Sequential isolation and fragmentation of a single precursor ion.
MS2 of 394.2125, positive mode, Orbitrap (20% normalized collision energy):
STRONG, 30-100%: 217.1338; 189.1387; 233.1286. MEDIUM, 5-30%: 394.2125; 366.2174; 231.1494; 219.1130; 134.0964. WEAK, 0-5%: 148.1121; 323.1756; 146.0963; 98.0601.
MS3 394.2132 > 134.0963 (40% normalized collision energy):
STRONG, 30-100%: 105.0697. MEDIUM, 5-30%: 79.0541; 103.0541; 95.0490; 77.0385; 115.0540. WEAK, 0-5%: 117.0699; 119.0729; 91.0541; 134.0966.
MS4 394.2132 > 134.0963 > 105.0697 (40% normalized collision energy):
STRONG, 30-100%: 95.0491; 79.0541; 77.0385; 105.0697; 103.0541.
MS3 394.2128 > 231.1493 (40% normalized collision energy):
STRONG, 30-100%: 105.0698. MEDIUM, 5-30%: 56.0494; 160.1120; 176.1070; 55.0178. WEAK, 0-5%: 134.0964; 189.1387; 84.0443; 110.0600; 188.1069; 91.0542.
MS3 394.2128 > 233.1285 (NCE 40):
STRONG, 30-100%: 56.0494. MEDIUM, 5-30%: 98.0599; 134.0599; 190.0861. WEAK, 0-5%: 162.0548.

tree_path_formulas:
C23H28N3O3+ -(C14H16N2O3)-> C9H12N+ -(CH3N)-> C8H9+
C23H28N3O3+ -(C9H9NO2)-> C14H19N2O+
C23H28N3O3+ -(C10H11NO)-> C13H17N2O2+
{"adduct": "[M+H]+", "formula": "C23H27N3O3", "smiles": "O=C1NCCCN(CCC(=O)N2CCOc3ccccc32)C1Cc1ccccc1"}
